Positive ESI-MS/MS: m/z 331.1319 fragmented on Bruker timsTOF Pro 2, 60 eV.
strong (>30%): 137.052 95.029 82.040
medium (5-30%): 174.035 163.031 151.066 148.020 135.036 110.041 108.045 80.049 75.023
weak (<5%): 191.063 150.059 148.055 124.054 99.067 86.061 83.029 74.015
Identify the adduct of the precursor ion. [M+H]+. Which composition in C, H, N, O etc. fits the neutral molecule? C15H15FN6O2. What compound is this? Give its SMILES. O=C(CCCc1nc(-c2ccc(F)cc2)no1)NCc1c[nH]nn1. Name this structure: 4-[3-(4-fluorophenyl)-1,2,4-oxadiazol-5-yl]-N-[(1H-1,2,3-triazol-4-yl)methyl]butanamide.
